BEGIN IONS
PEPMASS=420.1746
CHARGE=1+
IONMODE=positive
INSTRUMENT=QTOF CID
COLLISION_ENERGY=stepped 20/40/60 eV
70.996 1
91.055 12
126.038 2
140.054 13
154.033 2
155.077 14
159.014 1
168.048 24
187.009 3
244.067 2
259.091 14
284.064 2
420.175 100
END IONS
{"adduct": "[M+H]+", "neutral_mass": "419.1667", "precursor_ion": "C24H26N3O2S+", "fragments": "259.091 C14H15N2OS+, 168.048 C8H10NOS+, 140.054 C7H10NS+", "diagnostic_ions": "91.055 = benzyl/tropylium", "formula": "C24H25N3O2S", "rdbe": "14", "groups": "amide; lactam; benzene ring; thiazole", "smiles": "Cc1nc(C(C)C)sc1C(=O)N1CCC(=O)N(Cc2ccccc2)c2ccccc21"}
